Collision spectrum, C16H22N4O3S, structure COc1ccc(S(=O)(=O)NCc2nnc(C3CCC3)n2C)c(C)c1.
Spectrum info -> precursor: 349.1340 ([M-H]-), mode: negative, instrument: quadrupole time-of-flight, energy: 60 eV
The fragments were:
[321.101,2] [C14H17N4O3S-]
[227.097,2]
[200.039,3] [C8H10NO3S-]
[199.030,2]
[185.025,5]
[185.015,5] [C5H5N4O2S-]
[170.005,3]
[133.052,6]
[132.046,10]
[122.036,48]
[121.065,14] [C8H9O-]
[121.052,22] [C5H5N4-]
[107.050,5] [C7H7O-]
[106.042,100] [C5H4N3-]
[78.974,3] [HNO2S-]
[63.962,3] [O2S-]
CCS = 188.7
